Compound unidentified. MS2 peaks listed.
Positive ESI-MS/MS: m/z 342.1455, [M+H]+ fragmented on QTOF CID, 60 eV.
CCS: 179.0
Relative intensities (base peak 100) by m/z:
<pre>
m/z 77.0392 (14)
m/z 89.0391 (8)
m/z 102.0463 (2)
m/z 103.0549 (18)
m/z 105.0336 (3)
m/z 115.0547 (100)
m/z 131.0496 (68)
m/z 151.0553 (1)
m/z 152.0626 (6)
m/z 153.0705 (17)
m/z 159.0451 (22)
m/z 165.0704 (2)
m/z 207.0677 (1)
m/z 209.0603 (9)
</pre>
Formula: C18H19N3O4. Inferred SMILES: COC1CC(c2nc(C)no2)N(C(=O)C2=Cc3ccccc3OC2)C1. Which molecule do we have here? 5-[(2R,4R)-1-(2H-chromene-3-carbonyl)-4-methoxypyrrolidin-2-yl]-3-methyl-1,2,4-oxadiazole.
